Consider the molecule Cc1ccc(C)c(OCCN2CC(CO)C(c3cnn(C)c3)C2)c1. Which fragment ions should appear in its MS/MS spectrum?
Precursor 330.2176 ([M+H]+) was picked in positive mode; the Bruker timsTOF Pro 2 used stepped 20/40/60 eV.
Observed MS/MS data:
less abundant [5-30%] at m/z 95.061 [C5H7N2+]	121.075 [C7H9N2+]	135.089	139.087 [C7H11N2O+]	178.123 [C11H16NO+]	208.145 [C11H18N3O+].
abundant [>30%] at m/z 330.218 [C19H28N3O2+].
Ion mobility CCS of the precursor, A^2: 187.8
